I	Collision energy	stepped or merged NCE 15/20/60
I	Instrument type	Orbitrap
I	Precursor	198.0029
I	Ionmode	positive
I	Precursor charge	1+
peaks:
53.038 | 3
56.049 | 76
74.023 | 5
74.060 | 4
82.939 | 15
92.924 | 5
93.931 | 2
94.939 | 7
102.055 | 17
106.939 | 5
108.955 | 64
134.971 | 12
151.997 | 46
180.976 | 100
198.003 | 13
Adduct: [M+H]+
Formula: C5H11NO2Se
Class: Carboxylic acids and derivatives / Amino acids, peptides, and analogues
Smiles: C[Se]CCC(N)C(=O)O
Name: L-selenomethionine
Reported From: Homo sapiens, Allium sativum
